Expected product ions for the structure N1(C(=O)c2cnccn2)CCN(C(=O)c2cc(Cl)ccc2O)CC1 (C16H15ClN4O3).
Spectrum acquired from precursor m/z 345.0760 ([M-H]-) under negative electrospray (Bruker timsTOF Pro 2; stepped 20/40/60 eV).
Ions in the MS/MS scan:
79.031 ... 10
122.037 ... 4
123.020 ... 33
126.996 ... 37
191.094 ... 12
196.017 ... 47
221.049 ... 21
345.076 ... 100
CCS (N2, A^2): 182.4
